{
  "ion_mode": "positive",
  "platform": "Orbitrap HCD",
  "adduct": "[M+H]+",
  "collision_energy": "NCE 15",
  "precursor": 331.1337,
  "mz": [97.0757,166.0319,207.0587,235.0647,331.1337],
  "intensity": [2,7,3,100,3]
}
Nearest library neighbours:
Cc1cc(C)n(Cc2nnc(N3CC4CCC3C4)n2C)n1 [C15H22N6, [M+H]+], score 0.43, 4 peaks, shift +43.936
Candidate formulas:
C15H18N6OS (+0.4 ppm), C12H19FN6O2S (-3.0 ppm), C16H20F2O5 (-4.4 ppm); 31 CHNOPSFCl formulas within 5 ppm
Molecular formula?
C15H18N6OS
What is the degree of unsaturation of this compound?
10
Molecular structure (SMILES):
Cc1cc(C)n(C(CNC(=O)c2cn(C)nn2)c2cccs2)n1
